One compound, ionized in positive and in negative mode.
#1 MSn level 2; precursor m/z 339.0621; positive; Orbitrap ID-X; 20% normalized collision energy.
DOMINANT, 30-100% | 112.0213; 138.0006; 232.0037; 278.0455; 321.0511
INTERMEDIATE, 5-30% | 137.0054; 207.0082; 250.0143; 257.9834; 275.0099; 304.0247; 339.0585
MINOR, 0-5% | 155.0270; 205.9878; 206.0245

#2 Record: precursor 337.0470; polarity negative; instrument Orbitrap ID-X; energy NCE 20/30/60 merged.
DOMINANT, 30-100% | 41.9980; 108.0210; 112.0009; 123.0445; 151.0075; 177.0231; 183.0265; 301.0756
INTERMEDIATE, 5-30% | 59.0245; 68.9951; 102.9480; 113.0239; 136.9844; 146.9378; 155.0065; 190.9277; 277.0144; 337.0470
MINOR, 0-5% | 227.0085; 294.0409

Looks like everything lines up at 338.0548 from 339.0621 as [M+H]+, 338.0543 from 337.0470 as [M-H]- neutral.
1. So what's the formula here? C12H13F3N2O4S
2. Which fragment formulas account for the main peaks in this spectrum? from the [M+H]+ precursor, 321.0511 C12H12F3N2O3S+, 278.0455 C11H11F3NO2S+, 232.0037 C9H5F3NOS+, 138.0006 C6H4NOS+, 112.0213 C5H6NS+
3. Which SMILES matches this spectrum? CCOC(=O)C1C(c2cccs2)NC(=O)NC1(O)C(F)(F)F
4. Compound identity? ethyl 4-hydroxy-2-oxo-6-(thiophen-2-yl)-4-(trifluoromethyl)hexahydropyrimidine-5-carboxylate
